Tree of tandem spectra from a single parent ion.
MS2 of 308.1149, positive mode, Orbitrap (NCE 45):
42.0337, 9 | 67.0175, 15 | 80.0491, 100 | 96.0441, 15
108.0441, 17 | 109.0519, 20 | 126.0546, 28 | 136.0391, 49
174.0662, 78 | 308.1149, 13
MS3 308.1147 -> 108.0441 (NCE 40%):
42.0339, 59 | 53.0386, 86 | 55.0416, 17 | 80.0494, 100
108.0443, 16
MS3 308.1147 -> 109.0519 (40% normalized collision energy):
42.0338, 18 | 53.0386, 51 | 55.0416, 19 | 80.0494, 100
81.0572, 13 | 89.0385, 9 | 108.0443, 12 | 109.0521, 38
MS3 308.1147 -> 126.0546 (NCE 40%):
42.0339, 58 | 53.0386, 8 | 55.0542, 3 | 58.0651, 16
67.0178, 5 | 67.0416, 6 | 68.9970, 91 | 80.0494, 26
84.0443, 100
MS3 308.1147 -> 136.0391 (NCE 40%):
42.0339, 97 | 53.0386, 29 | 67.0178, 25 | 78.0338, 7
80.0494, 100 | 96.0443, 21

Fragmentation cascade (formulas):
C16H14N5O2+ -(C10H8N4O)-> C6H6NO+
C16H14N5O2+ -(C10H7N4O)-> C6H7NO+
Give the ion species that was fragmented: [M+H]+. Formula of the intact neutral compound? C16H13N5O2. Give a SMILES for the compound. Cn1nc2ccccc2c1-c1noc(-c2ccn(C)c(=O)c2)n1. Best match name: 1-methyl-4-[3-(2-methyl-2H-indazol-3-yl)-1,2,4-oxadiazol-5-yl]-1,2-dihydropyridin-2-one.
